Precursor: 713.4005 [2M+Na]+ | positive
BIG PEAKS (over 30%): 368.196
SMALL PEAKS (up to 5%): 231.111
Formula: C19H27N3O3
Groups: amide; urea; piperazine; furan
Smiles: Cc1cc(C(=O)N2CCN(C(=O)NC3CC3C3CCC3)CC2)c(C)o1
Instrument: Bruker timsTOF Pro 2
Collision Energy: stepped 20/40/60 eV
Ccs: 263.1
